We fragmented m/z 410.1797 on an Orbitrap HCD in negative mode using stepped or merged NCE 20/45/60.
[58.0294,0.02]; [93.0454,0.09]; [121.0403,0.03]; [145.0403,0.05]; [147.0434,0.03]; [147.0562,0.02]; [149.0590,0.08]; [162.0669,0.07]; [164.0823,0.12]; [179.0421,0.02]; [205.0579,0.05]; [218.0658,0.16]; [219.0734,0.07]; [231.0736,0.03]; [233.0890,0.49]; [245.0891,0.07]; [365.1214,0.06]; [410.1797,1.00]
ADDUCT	[M-H]-
FORMULA	C22H23F2N5O
FRAGMENTS	233.0890 C13H11F2N2-, 218.0658 C12H8F2N2-, 164.0823 C8H10N3O-
SMILES	CN(C)C(=O)c1cccnc1N1CCC(c2ncc(-c3ccc(F)c(F)c3)[nH]2)CC1
